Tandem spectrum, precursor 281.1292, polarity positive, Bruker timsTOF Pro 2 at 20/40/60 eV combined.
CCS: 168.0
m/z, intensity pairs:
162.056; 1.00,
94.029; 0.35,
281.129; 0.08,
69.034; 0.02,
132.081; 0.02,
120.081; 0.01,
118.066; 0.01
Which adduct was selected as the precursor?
[M+H]+
Which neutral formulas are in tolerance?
C17H16N2O2 (+2.7 ppm), C12H22FO4P (-7.3 ppm), C14H20N2O2S (-9.4 ppm); 23 CHNOPSFCl formulas within 10 ppm
Molecular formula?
C17H16N2O2
PRECURSOR_FORMULA:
C17H17N2O2+
Give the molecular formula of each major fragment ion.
162.056 C9H8NO2+; 94.029 C5H4NO+
Structure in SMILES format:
Cc1oc(-c2ccco2)nc1CN1CCc2ccccc21
Compound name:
1-{[2-(furan-2-yl)-5-methyl-1,3-oxazol-4-yl]methyl}-2,3-dihydro-1H-indole
